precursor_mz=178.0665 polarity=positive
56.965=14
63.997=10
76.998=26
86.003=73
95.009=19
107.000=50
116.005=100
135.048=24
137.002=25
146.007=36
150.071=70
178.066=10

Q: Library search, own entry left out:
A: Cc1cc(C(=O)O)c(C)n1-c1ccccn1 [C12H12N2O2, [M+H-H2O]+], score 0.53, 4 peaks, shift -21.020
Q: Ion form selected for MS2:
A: [M+H-H2O]+
Q: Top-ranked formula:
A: C10H10FNO2
Q: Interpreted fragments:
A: 150.071 C9H9FN+; 135.048 C8H6FN+; 116.005 C8HF+
Q: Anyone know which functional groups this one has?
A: carboxylic acid; aniline nitrogen; benzene ring; aryl fluoride
Q: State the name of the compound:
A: 6-fluoro-1,2,3,4-tetrahydroquinoline-3-carboxylic acid
Q: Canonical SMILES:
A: C1Nc2ccc(F)cc2CC1C(=O)O
Q: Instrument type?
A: Orbitrap ID-X
Q: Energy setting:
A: stepped or merged NCE 15/20/60
